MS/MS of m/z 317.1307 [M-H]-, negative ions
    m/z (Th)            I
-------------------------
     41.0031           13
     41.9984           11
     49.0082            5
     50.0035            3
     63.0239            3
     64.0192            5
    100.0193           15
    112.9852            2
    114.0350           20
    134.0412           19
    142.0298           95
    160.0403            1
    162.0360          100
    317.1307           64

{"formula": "C17H19FN2O3", "fragments": "162.0360 C9H5FNO-, 142.0298 C9H4NO-, 134.0412 C8H5FN-, 114.0350 C8H4N-, 41.9984 CNO-, 41.0031 C2HO-", "rdbe": "9", "smiles": "CCC1(C)COCCN1C(=O)c1cc(=O)[nH]c2ccc(F)cc12", "instrument": "Orbitrap ID-X, MSn scans merged into one pseudo-MS2", "collision_energy": "merged NCE 20/40/60"}
